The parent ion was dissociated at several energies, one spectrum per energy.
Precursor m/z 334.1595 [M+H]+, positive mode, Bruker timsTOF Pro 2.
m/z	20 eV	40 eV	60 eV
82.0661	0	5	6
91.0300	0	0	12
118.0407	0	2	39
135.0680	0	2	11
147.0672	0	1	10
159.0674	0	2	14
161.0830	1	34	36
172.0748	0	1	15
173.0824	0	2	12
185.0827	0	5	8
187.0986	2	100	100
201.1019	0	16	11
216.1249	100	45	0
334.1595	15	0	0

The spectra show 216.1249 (C11H14N5+) as the strongest signal at low energy, with 187.0986 (C10H11N4+) taking its place at high energy.
Fragments: 216.1249 C11H14N5+; 201.1019 C10H11N5+; 187.0986 C10H11N4+; 173.0824 C9H9N4+; 161.0830 C8H9N4+; 159.0674 C8H7N4+; 135.0680 C6H7N4+; 118.0407 C6H4N3+
Formula: C15H17F2N7
Smiles: c1c(C)nc(N2CCN(Cc3nccn3C(F)F)CC2)nc1C#N
